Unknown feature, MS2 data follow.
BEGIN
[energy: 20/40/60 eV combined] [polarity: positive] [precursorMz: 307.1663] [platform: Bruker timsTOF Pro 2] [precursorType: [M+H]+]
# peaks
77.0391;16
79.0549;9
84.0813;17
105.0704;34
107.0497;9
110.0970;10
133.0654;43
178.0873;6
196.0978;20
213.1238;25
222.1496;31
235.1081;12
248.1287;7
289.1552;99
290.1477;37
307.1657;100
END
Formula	C16H22N2O4
Smiles	CC1(C)CN(C(=O)CC(N)=O)CC(COc2ccccc2)O1
Name	3-[2,2-dimethyl-6-(phenoxymethyl)morpholin-4-yl]-3-oxopropanamide
